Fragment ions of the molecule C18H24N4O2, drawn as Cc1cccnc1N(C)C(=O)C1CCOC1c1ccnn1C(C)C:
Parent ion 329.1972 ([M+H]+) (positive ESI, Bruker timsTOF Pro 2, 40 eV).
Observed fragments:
69.034,10 / 92.050,53 / 95.061,7 / 97.028,9 / 110.060,14 / 119.061,73 / 121.076,9 / 123.092,100 / 147.056,53 / 149.071,8 / 165.066,46 / 175.087,8
